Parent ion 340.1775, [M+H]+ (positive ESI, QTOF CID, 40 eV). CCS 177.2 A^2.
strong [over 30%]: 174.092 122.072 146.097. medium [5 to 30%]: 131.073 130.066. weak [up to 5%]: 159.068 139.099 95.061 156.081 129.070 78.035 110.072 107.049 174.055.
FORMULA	C18H21N5O2
FRAGMENTS	174.092 C11H12NO+; 146.097 C10H12N+; 122.072 C6H8N3+
GROUPS	amide; benzene ring; indole
SMILES	CCOc1cccc2[nH]cc(CC(=O)NC3(c4nnc[nH]4)CCC3)c12
NAME	2-(4-ethoxy-1H-indol-3-yl)-N-[1-(4H-1,2,4-triazol-3-yl)cyclobutyl]acetamide
